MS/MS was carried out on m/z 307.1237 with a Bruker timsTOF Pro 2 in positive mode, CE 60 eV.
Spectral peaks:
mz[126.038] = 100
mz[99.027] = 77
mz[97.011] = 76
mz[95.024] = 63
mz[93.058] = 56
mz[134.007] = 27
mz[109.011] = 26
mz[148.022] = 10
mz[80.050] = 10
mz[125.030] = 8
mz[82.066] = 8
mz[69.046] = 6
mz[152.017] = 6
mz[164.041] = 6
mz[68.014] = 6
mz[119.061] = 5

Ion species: [M+H]+. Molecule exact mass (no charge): 306.1150. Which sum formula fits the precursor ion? C14H19N4O2S+. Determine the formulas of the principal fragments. 148.022 C8H6NS+, 134.007 C7H4NS+, 126.038 C6H8NS+, 109.011 C6H5S+, 99.027 C5H7S+, 97.011 C5H5S+, 95.024 C4H3N2O+, 93.058 C6H7N+. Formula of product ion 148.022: C8H6NS+. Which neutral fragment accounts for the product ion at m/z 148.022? C6H13N3O2. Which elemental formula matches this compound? C14H18N4O2S. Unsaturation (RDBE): 8. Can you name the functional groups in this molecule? amide; tertiary amine; morpholine; thiophene; imidazole. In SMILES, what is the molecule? C1COCCN1C(CNC(=O)c1ncc[nH]1)c1cccs1.
